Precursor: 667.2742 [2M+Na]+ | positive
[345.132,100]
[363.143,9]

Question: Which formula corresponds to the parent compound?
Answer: C18H18N4O2
Question: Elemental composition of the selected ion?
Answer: C36H36N8NaO4+
Question: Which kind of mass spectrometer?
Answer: Bruker timsTOF Pro 2
Question: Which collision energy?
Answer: 20 eV
Question: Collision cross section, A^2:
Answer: 267.4
